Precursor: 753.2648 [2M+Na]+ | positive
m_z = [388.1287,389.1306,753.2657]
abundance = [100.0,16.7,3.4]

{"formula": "C20H19N3O4", "instrument": "Bruker timsTOF Pro 2", "collision_energy": "stepped 20/40/60 eV", "ccs": "270.1"}
